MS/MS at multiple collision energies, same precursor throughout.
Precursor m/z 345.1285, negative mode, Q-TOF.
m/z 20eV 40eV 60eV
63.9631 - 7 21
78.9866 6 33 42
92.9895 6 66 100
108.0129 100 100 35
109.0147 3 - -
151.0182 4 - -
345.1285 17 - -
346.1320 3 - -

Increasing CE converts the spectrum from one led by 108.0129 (C2H6NO2S-) to one led by 92.9895 (CH3NO2S-).
{"adduct": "[M-H]-", "fragments": "108.0129 C2H6NO2S-; 92.9895 CH3NO2S-; 78.9866 CH3O2S-; 63.9631 O2S-", "formula": "C18H22N2O3S", "smiles": "CNS(=O)(=O)CC(=O)NC(C)Cc1ccc(-c2ccccc2)cc1"}
